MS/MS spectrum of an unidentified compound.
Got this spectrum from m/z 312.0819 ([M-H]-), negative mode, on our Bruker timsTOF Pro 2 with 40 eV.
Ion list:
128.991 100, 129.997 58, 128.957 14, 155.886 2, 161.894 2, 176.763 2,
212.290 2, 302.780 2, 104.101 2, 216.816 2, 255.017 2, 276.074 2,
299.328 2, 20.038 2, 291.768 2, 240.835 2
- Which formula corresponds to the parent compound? C15H17ClFNO3
- Deduced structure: O=C(O)CCC1CCCN(C(=O)c2cc(Cl)ccc2F)C1
